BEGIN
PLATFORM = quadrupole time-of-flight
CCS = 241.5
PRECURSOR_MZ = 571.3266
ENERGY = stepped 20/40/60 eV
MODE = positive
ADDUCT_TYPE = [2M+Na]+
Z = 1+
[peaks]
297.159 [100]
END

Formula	C16H22N2O2
